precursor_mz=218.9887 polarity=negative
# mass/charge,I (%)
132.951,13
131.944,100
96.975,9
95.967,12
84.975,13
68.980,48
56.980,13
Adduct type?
[M-H]-
Which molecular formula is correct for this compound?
C8H9ClO3S
Give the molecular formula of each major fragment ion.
131.944 C4HClOS-, 96.975 C4HOS-, 95.967 C4OS-
Best-matching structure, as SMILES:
CC(C)Oc1cc(C(=O)O)sc1Cl
Instrument:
Orbitrap ID-X
CE:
60% (normalized)
